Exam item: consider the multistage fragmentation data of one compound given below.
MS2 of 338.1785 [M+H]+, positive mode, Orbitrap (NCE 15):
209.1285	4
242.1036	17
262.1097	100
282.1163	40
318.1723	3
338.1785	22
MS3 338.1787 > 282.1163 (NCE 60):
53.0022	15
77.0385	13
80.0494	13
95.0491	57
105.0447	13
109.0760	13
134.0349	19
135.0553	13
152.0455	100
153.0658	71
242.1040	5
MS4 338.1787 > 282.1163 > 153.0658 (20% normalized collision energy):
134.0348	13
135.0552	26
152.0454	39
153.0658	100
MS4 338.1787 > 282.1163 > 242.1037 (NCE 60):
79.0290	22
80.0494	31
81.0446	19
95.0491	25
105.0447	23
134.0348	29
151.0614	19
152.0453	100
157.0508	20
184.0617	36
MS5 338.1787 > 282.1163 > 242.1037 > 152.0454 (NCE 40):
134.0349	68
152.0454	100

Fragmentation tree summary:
C16H22F2N5O+ -(C4H8)-> C12H14F2N5O+ -(F2H2)-> C12H12N5O+
Formula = C16H21F2N5O
Smiles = Cc1[nH]nc(C(F)F)c1NC(=O)c1cc(C2CC2)n(C(C)(C)C)n1
